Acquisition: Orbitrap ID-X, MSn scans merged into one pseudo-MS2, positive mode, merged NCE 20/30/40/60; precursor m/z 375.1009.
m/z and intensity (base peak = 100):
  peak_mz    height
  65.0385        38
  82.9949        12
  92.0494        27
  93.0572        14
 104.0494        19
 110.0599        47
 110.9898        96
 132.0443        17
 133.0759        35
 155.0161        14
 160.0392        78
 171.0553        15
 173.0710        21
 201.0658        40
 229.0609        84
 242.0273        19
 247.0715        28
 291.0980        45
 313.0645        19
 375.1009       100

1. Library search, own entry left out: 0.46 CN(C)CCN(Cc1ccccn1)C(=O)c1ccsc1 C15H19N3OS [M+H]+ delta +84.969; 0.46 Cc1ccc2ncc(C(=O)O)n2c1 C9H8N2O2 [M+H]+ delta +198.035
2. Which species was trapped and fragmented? [M+H]+
3. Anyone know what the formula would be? C18H18N2O5S
4. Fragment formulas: 229.0609 C12H9N2O3+; 160.0392 C9H6NO2+; 110.9898 C5H3OS+
5. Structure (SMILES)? O=C(C1=C(O)C(=O)N(CCOCCO)C1c1ccccn1)c1cccs1
6. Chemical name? 4-hydroxy-1-[2-(2-hydroxyethoxy)ethyl]-2-pyridin-2-yl-3-(thiophene-2-carbonyl)-2H-pyrrol-5-one
